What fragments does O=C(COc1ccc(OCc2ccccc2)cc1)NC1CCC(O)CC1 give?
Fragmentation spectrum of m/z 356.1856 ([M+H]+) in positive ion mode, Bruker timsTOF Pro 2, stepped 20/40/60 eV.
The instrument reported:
79.055  0.025 "C6H7+"
81.070  0.079 "C6H9+"
91.055  1.000 "C7H7+"
98.097  0.023 "C6H12N+"
200.084  0.029 "C13H12O2+"
213.091  0.128 "C14H13O2+"
258.113  0.168 "C15H16NO3+"
338.171  0.025
356.186  0.297 "C21H26NO4+"
Ion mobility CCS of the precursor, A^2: 200.8
